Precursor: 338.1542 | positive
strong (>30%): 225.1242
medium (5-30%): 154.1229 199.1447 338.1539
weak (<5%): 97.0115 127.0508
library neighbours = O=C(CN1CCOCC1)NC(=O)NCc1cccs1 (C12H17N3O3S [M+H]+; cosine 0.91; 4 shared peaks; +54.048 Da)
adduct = [M+H]+
formula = C16H23N3O3S
smiles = C(=O)(CN1CCOC2CCCCC21)NC(=O)NCc1cccs1
name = 1-[2-(octahydro-2H-1,4-benzoxazin-4-yl)acetyl]-3-[(thiophen-2-yl)methyl]urea
instrument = Bruker timsTOF Pro 2
collision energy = 20 eV
ccs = 182.8
